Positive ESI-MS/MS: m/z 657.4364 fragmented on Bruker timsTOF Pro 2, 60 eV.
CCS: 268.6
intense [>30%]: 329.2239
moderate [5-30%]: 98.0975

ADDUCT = [2M+H]+
FRAGMENTS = 329.2239 C20H29N2O2+, 98.0975 C6H12N+
FORMULA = C20H28N2O2
SMILES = CN1CCC(Oc2ccc(CNC(=O)CC3C=CCC3)cc2)CC1
